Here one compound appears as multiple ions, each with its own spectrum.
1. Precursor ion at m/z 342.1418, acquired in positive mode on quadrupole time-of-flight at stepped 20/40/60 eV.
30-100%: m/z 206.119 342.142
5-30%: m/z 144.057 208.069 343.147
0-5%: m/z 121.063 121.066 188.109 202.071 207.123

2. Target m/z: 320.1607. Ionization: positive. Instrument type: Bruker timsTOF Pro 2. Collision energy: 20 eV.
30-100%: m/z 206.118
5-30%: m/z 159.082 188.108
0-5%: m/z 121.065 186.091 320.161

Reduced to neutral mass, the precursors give 319.1526 from 342.1418 as [M+Na]+, 319.1534 from 320.1607 as [M+H]+.
FORMULA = C16H21N3O4
FRAGMENTS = from the [M+H]+ precursor, 206.118 C12H16NO2+, 188.108 C12H14NO+, 159.082 C11H11O+
SMILES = C1C(O)CN(Cc2nc(COC)no2)C1c1cccc(OC)c1
NAME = 1-{[3-(methoxymethyl)-1,2,4-oxadiazol-5-yl]methyl}-5-(3-methoxyphenyl)pyrrolidin-3-ol
